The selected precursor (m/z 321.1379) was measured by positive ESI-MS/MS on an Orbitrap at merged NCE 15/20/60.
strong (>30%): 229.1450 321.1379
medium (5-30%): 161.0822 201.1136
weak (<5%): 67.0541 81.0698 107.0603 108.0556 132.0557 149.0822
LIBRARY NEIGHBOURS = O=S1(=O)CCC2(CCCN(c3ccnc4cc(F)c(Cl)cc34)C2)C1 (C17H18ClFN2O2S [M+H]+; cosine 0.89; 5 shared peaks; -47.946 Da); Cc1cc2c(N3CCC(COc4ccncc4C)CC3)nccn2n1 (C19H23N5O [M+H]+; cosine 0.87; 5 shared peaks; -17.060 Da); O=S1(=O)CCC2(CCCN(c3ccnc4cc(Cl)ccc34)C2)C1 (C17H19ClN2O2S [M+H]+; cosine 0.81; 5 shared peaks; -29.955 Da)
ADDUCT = [M+H]+
CANDIDATE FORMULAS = C15H20N4O2S (-0.2 ppm), C15H17F5N2 (-1.8 ppm), C10H21ClN8S (+2.4 ppm), C11H23ClF2N2O4 (-2.6 ppm); 23 CHNOPSFCl formulas within 5 ppm
FORMULA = C15H20N4O2S
SMILES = Cc1nc(N2CCCC3(CCS(=O)(=O)C3)C2)c2cc[nH]c2n1
